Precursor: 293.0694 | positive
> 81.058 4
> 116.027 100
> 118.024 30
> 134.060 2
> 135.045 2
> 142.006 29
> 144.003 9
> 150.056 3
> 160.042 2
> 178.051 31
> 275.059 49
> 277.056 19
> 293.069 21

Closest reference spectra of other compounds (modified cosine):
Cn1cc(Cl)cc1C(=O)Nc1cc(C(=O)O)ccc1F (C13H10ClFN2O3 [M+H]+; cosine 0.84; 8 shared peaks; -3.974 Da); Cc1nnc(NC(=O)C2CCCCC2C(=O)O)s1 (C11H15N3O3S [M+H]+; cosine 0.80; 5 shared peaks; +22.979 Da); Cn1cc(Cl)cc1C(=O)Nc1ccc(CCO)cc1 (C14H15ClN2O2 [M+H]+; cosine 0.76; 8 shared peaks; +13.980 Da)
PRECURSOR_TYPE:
[M+H]+
Assigned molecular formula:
C14H13ClN2O3
Give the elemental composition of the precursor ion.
C14H14ClN2O3+
Can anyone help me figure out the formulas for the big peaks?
275.059 C14H12ClN2O2+; 178.051 C9H8NO3+; 116.027 C5H7ClN+
Which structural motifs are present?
carboxylic acid, amide, benzene ring, aryl chloride
What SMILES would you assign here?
Cc1ccc(C(=O)O)cc1NC(=O)c1cc(Cl)cn1C
Compound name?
3-(4-chloro-1-methyl-1H-pyrrole-2-amido)-4-methylbenzoic acid
Instrument:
Bruker timsTOF Pro 2
Which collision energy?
20 eV
CCS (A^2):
169.2
